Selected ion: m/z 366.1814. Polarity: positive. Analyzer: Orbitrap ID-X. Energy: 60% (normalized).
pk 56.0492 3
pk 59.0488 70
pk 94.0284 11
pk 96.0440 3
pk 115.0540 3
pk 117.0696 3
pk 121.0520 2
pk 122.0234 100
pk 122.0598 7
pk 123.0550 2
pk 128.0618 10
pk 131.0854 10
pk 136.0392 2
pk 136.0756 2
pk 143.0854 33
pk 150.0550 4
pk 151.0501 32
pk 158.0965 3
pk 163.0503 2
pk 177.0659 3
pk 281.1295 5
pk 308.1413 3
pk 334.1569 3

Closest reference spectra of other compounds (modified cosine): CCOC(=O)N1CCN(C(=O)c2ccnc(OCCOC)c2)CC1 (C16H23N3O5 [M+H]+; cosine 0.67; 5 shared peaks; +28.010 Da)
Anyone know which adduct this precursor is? [M+H]+
So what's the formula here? C21H23N3O3
Molecular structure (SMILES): N1(C(=O)c2ccnc(OCCOC)c2)CCC(C#N)(c2ccccc2)CC1
